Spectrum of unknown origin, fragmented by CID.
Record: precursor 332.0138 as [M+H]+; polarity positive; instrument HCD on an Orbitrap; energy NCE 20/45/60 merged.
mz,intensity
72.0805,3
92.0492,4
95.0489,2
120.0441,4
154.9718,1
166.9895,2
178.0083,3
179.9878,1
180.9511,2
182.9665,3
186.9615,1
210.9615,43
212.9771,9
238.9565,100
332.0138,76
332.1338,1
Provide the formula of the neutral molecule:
C16H10ClNO3S
Predicted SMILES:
O=C(Nc1ccccc1)c1sc2cc3c(cc2c1Cl)OCO3
